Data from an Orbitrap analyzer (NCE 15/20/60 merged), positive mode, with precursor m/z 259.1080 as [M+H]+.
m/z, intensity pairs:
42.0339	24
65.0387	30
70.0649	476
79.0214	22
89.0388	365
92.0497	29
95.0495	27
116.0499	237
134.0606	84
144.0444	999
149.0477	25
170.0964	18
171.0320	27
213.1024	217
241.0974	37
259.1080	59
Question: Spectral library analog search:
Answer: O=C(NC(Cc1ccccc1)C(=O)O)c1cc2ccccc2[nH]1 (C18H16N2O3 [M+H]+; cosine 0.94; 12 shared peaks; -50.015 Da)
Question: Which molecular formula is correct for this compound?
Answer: C14H14N2O3
Question: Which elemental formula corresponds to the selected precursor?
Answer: C14H15N2O3+
Question: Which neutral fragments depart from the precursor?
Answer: H2O (water) to 241.0974; CH2O2 (formic acid (or H2O + CO)) to 213.1024
Question: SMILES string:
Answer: O=C(NC1(C(=O)O)CCC1)c1cc2ccccc2[nH]1
Question: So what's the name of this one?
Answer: 1-(1H-indole-2-amido)cyclobutane-1-carboxylic acid
